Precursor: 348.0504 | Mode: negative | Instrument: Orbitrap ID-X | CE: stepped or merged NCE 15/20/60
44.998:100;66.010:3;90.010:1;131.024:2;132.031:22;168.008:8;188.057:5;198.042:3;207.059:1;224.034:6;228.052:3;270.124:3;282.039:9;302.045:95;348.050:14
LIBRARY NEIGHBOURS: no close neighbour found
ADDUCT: [M+HCOO]-
CANDIDATE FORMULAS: C10H13N3O6S (-1.0 ppm), C12H18NO2PS2 (+1.8 ppm), C10H11ClFN5O3 (-4.1 ppm); 32 CHNOPSFCl formulas within 5 ppm
FORMULA: C10H11ClFN5O3
PRECURSOR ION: C11H12ClFN5O5-
RDBE: 7
NAME: Clofarabine
SMILES: Nc1nc(Cl)nc2c1ncn2C1OC(CO)C(O)C1F
